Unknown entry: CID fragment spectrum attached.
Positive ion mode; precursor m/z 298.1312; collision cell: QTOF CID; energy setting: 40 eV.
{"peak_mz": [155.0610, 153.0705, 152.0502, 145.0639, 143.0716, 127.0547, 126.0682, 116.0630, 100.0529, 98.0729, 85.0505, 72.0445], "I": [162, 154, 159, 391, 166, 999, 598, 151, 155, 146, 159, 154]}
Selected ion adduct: [M+H]+
What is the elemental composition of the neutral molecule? C15H15N5O2
Calc. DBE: 11
Notes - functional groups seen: amide, benzene ring
Proposed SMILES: O=C(Cn1cnnn1)NCCOc1cccc2ccccc12
